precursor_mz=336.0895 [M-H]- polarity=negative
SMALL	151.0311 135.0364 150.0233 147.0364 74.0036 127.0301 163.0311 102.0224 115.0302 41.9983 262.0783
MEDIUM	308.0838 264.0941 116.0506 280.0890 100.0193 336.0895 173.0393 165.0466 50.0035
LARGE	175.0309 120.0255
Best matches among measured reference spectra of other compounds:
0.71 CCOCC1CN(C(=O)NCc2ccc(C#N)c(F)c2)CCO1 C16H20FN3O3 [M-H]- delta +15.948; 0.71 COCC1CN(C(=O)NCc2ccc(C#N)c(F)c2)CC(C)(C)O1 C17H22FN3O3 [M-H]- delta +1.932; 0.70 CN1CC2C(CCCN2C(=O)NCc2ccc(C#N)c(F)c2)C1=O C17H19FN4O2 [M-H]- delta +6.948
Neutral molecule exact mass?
337.0975
What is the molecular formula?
C17H12FN5O2
Main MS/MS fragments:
116.0506 C8H6N-; 100.0193 C7H2N-
What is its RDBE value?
14
Molecular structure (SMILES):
Cc1ccccc1NC(=O)c1nnn2c1c(=O)[nH]c1cc(F)ccc12
Name:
7-FLUORO-N-(2-METHYLPHENYL)-4-OXO-4H,5H-[1,2,3]TRIAZOLO[1,5-A]QUINOXALINE-3-CARBOXAMIDE
Which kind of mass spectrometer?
Orbitrap ID-X, MSn scans merged into one pseudo-MS2
Energy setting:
stepped or merged NCE 20/30/40/60
